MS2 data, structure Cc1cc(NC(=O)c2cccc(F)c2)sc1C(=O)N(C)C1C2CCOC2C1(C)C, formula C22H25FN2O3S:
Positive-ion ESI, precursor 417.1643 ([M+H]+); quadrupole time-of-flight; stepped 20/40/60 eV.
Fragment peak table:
262.0340:100.0% C13H9FNO2S+
417.1653:69.8% C22H26FN2O3S+
123.0250:43.3% C7H4FO+
125.0970:20.1% C8H13O+
156.1393:12.2% C9H18NO+
293.0759:8.7%
95.0295:7.2% C6H4F+
97.0652:3.8% C6H9O+
107.0862:3.3%
138.1285:2.3% C9H16N+
91.0547:2.0% C7H7+
Collision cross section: 204.8
